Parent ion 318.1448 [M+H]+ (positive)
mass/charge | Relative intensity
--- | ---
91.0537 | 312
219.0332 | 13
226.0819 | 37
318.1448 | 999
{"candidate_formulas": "C16H19N3O4 (-0.1 ppm), C9H16F5N7 (-3.8 ppm), C9H16FN9O3 (+4.8 ppm); 19 CHNOPSFCl formulas within 5 ppm", "formula": "C16H19N3O4", "fragments": "226.0819 C9H12N3O4+, 91.0537 C7H7+", "neutral_losses": "C7H8 (toluene) to 226.0819", "smiles": "OC(=O)CN1C(=O)NC2(CCN(Cc3ccccc3)CC2)C1=O", "instrument": "Orbitrap ID-X", "collision_energy": "20% (normalized)"}
